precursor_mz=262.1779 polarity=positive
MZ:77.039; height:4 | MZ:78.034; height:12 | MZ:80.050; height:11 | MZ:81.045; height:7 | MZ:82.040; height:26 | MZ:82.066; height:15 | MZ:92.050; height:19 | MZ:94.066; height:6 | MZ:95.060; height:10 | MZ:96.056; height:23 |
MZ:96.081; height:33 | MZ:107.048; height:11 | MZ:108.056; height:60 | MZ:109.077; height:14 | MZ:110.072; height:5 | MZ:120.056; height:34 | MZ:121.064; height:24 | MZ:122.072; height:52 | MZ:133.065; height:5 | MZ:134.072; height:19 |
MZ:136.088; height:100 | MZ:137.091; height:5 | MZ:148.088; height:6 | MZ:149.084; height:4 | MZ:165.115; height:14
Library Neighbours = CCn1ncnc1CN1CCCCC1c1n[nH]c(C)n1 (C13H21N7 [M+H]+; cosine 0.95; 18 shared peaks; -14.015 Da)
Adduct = [M+H]+
Neutral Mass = 261.1702
Formula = C12H19N7
Precursor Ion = C12H20N7+
Fragments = 136.088 C7H10N3+, 122.072 C6H8N3+, 108.056 C5H6N3+
Groups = tertiary amine; piperidine
Smiles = CCn1ncnc1CN1CCCCC1c1nc[nH]n1
Name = 1-[(1-ethyl-1H-1,2,4-triazol-5-yl)methyl]-2-(1H-1,2,4-triazol-3-yl)piperidine
Instrument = Bruker timsTOF Pro 2
Collision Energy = 60 eV
Ccs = 158.6
